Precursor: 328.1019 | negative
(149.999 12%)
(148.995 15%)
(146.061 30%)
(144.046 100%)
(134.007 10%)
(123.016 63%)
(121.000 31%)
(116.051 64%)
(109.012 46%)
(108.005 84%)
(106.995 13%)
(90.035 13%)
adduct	[M-H]-
formula	C18H19NO3S
fragments	144.046 C9H6NO-; 123.016 C6H5NS-; 116.051 C8H6N-; 109.012 C6H5S-; 108.005 C6H4S-
smiles	CCS(=O)c1ccccc1C(=O)NC1c2ccccc2CC1O
name	2-(ethanesulfinyl)-N-[(1R,2S)-2-hydroxy-2,3-dihydro-1H-inden-1-yl]benzamide
instrument	Bruker timsTOF Pro 2
collision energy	60 eV
ccs	177.4
